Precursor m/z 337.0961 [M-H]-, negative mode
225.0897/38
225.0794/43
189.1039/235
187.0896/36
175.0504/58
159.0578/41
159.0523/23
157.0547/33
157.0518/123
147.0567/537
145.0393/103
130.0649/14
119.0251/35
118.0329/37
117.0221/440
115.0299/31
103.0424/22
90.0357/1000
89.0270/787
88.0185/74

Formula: C16H19ClN2O4
Fragments: 225.0794 C11H14ClN2O-, 189.1039 C11H13N2O-, 175.0504 C9H7N2O2-, 147.0567 C8H7N2O-, 145.0393 C8H5N2O-, 90.0357 C6H4N-, 89.0270 C6H3N-, 88.0185 C6H2N-
Smiles: O=C(c1ccc(Cl)c(NC(=O)C2CC2C(=O)O)c1)N(C)C(C)C
Instrument: Bruker timsTOF Pro 2
Collision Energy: 60 eV
Ccs: 176.1
